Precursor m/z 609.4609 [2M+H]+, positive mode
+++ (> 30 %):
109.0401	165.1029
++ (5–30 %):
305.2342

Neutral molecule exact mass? 304.2263. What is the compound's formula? C17H28N4O. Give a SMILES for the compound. Cc1c(C(=O)N2CCN3CCCCC3C2)cnn1C(C)(C)C. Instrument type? Bruker timsTOF Pro 2. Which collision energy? 60 eV. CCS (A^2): 262.2.
